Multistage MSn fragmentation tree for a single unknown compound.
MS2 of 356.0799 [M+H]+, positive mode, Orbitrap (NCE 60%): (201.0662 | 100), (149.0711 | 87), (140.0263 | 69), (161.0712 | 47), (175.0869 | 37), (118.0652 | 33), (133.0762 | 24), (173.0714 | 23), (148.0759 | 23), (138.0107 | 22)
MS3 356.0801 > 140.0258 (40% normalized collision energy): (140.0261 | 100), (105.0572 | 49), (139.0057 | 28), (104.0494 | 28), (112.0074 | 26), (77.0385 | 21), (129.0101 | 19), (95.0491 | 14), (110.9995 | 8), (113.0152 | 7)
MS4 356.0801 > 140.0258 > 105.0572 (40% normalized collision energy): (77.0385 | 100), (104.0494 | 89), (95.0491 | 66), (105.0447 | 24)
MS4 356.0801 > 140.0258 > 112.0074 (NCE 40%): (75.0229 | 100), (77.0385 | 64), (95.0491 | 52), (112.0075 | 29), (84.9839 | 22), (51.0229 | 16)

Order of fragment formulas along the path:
C18H15ClN3O3+ -(C11H8N2O3)-> C7H7ClN+ -(Cl)-> C7H7N+
C18H15ClN3O3+ -(C11H8N2O3)-> C7H7ClN+ -(CH2N)-> C6H5Cl+
- Which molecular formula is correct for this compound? C18H14ClN3O3
- SMILES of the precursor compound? Cc1cc(C)c2c3c(oc2n1)C(=O)N(c1cccc(Cl)c1)CC(=O)N3
